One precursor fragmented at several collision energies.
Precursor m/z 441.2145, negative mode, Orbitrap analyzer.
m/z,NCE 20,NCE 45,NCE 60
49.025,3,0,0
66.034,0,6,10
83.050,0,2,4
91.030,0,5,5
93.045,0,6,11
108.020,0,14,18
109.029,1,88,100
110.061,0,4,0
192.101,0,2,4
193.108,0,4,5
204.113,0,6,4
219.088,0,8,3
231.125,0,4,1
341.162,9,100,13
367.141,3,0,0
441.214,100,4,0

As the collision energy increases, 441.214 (C23H29N4O5-) gives way to 109.029 (C6H5O2-) as the dominant ion.
Q: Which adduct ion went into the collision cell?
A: [M-H]-
Q: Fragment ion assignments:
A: 341.162 C18H21N4O3-; 109.029 C6H5O2-; 108.020 C4H2N3O-
Q: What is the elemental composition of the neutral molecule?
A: C23H30N4O5
Q: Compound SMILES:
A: CC(C)(C)OC(=O)N1CCCC(C(=O)Nc2cnn(CC3COc4ccccc4O3)c2)C1
